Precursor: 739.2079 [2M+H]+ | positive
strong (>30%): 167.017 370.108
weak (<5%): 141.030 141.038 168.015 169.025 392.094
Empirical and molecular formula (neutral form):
C18H18F3NO2S
Parent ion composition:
C36H37F6N2O4S2+
Peak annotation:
370.108 C18H19F3NO2S+
Known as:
N-(1,1,1-trifluoro-4-phenylbutan-2-yl)-4H,6H,7H-thieno[3,2-c]pyran-2-carboxamide
SMILES:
c1ccc(CCC(NC(=O)c2cc3c(s2)CCOC3)C(F)(F)F)cc1
Instrument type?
Bruker timsTOF Pro 2
Which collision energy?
40 eV
Collision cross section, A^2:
254.8
